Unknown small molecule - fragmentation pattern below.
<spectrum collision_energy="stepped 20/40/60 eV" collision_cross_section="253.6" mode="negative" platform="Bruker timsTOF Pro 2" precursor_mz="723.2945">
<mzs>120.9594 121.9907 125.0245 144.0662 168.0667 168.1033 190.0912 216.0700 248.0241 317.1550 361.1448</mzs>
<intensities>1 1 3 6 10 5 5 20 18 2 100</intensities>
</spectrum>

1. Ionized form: [2M-H]-
2. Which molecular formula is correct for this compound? C15H26N2O6S
3. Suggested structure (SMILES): C(=O)(O)CC1CN(C(=O)CS(=O)(=O)NC2CCC(C)CC2)CCO1
